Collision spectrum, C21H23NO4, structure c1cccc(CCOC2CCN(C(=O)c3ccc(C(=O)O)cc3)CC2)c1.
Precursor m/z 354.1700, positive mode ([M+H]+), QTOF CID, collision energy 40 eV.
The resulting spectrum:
-----
149.024: I = 100 C8H5O3+
121.029: I = 8 C7H5O2+
232.098: I = 6 C13H14NO3+
105.071: I = 4 C8H9+
178.051: I = 3 C9H8NO3+
-----
Collision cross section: 184.2
